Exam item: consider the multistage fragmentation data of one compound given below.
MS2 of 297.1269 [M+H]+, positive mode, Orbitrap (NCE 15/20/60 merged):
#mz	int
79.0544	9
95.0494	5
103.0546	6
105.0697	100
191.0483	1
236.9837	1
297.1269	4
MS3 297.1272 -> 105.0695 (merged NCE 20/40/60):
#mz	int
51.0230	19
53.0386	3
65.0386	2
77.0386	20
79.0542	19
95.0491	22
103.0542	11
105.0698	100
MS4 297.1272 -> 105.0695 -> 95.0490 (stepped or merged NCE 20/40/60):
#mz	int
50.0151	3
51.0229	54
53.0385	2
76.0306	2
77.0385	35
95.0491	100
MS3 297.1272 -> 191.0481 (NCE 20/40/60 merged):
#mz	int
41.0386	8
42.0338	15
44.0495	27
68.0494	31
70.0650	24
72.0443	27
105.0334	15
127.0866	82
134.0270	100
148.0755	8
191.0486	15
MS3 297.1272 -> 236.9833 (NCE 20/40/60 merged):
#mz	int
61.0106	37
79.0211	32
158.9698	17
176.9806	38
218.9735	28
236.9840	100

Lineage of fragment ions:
C14H21N2O3S+ -(C6H12N2O3S)-> C8H9+
C14H21N2O3S+ -(C8H10)-> C6H11N2O3S+
Q: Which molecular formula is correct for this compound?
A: C14H20N2O3S
Q: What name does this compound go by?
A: 2-(1,1-dioxo-1lambda6,2-thiazolidin-2-yl)-N-methyl-N-[(2-methylphenyl)methyl]acetamide
Q: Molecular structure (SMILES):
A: Cc1ccccc1CN(C)C(=O)CN1CCCS1(=O)=O
